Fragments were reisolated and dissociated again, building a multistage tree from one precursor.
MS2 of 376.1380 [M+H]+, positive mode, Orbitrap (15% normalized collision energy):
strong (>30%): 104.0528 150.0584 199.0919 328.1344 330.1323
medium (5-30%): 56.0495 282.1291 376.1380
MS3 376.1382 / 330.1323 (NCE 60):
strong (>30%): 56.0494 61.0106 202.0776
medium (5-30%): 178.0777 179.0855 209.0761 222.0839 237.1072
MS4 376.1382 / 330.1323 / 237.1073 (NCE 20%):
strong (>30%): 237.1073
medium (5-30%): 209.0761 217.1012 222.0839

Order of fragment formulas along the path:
C20H23FNO3S+, minus CH2O2 gives C19H21FNOS+
Give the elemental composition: C20H22FNO3S. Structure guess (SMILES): CSCCC(NC(=O)C(C)c1ccc(-c2ccccc2)c(F)c1)C(=O)O. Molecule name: Flurbiprofen L-methionine.
